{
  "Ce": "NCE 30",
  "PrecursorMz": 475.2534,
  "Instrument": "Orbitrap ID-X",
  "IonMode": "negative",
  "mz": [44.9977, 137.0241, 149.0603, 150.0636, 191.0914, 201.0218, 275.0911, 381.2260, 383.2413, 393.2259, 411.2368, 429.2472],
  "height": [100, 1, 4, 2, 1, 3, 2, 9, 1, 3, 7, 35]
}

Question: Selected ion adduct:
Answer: [M+HCOO]-
Question: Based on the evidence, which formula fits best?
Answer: C22H38O8
Question: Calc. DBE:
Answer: 4
Question: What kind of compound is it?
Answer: Organooxygen compounds / Carbohydrates and carbohydrate conjugates
Question: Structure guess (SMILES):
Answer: COC1OC(OC)C(O)(CCC2(C)C(C)CCC3(C)C2CC(O)C(O)C32CO2)C1O
